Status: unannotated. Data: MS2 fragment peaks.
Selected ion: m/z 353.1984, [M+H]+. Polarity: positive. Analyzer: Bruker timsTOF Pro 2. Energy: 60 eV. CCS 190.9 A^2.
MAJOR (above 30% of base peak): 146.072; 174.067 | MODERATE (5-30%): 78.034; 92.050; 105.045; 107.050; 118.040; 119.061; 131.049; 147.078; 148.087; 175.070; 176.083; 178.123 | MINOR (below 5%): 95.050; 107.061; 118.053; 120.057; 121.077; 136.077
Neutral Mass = 352.1899
Precursor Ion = C20H25N4O2+
Fragments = 178.123 C11H16NO+; 176.083 C9H10N3O+; 174.067 C9H8N3O+; 148.087 C8H10N3+; 146.072 C8H8N3+; 107.050 C7H7O+; 92.050 C6H6N+; 78.034 C5H4N+
Formula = C20H24N4O2
Rdbe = 11
Groups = amide; pyridine; piperidine; furan; pyrazole
Smiles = Cc1ccc(C2CC(C)CCN2C(=O)c2cnc3c(c2)c(C)nn3C)o1
